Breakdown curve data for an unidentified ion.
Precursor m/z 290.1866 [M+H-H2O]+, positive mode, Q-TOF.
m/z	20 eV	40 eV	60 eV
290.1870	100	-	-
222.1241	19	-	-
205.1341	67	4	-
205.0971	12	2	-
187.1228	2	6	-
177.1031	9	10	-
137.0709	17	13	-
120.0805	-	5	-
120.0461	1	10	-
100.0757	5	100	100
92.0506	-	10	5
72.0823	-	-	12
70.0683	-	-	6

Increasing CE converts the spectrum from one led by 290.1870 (C16H24N3O2+) to one led by 100.0757 (C5H10NO+).
{"formula": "C16H25N3O3", "smiles": "C1CN(Cc2ccc(C(=O)NC(C)C(C)(C)O)nc2)CCO1"}
